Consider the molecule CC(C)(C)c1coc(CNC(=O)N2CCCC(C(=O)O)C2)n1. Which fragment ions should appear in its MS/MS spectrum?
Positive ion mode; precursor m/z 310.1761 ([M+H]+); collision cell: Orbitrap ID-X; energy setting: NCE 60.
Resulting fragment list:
m/z,Relative intensity [%]
54.034,35
55.054,5
56.049,25
57.070,18
67.054,5
84.080,100
110.096,51
112.075,13
128.070,14
130.086,6
138.091,28
181.097,2
